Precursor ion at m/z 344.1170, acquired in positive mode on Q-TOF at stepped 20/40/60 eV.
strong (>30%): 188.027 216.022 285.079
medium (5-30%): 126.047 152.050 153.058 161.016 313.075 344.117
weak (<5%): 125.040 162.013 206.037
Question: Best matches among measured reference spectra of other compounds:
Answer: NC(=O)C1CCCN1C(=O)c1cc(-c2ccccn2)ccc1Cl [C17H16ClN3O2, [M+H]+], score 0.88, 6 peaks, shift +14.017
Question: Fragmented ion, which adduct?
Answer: [M+H]+
Question: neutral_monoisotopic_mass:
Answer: 343.1088
Question: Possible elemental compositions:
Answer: C11H17F4N5OS (+2.1 ppm), C15H21NO6S (+2.2 ppm), C18H18ClN3O2 (+2.8 ppm), C13H19Cl2N7 (+5.3 ppm); 68 CHNOPSFCl formulas within 10 ppm
Question: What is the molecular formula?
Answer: C18H18ClN3O2
Question: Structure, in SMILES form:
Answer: CNC(=O)C1CCCN1C(=O)c1cncc(-c2ccc(Cl)cc2)c1
Question: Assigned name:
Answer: 1-[5-(4-chlorophenyl)pyridine-3-carbonyl]-N-methylpyrrolidine-2-carboxamide
